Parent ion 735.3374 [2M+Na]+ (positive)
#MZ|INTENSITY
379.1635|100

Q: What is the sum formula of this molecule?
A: C20H24N2O4
Q: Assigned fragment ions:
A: 379.1635 C20H24N2NaO4+
Q: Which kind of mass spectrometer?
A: Bruker timsTOF Pro 2
Q: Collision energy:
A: 40 eV
Q: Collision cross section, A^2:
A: 272.5
